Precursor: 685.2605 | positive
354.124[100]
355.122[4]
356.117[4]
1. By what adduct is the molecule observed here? [2M+Na]+
2. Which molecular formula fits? C17H21N3O2S
3. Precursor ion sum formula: C34H42N6NaO4S2+
4. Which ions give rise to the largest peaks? 354.124 C17H21N3NaO2S+
5. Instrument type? Bruker timsTOF Pro 2
6. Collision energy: 40 eV
7. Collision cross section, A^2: 247.4
